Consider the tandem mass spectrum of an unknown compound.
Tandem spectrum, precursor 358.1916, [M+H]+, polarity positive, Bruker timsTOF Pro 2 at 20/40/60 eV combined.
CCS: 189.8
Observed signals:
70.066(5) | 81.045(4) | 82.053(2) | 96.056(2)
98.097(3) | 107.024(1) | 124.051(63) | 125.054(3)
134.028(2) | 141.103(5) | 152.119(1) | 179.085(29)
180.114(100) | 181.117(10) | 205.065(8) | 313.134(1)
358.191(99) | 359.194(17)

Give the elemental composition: C15H27N5O3S
Identify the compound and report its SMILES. CCCCn1ncc(NC(=O)N2CCC(S(=O)(=O)NCC)C2)c1C
